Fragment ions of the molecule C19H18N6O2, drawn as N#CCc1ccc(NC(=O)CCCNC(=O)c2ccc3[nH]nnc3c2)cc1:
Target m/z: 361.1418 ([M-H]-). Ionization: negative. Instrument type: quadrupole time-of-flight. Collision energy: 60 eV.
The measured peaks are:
[84.046, 78],[89.027, 100],[90.035, 55],[115.029, 58],[117.033, 27],[118.040, 38],[143.036, 80],[173.048, 64]
Collision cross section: 199.2
